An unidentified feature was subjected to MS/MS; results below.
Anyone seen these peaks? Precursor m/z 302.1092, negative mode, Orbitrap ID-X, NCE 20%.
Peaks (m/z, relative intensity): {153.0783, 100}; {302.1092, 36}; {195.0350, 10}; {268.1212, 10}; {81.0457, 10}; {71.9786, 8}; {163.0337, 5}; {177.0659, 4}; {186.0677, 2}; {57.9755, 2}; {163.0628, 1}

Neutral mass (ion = [M-H]-): 302.1092 + 1.0073 = 303.1165 Da.
Against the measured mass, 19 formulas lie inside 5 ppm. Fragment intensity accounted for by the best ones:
C11H18FN5O2S -0.2 ppm, 92%
C8H16F3N5O4 +3.4 ppm, 16%
C14H17N5OS +3.6 ppm, 100%
C10H17N5O6 -4.6 ppm, 76%
Formula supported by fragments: C14H17N5OS, +3.6 ppm, RDBE 9.
Fragment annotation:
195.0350 C7H7N4OS-, loss of C7H9N
163.0337 C8H7N2S-, loss of C6H9N3O
153.0783 C6H9N4O-, loss of C8H7NS
81.0457 C4H5N2-, loss of C10H11N3OS
71.9786 CN2S-, loss of C13H16N3O
Correct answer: Cc1ccn(CC(=O)NNC(=S)NCc2ccccc2)n1 with formula C14H17N5OS
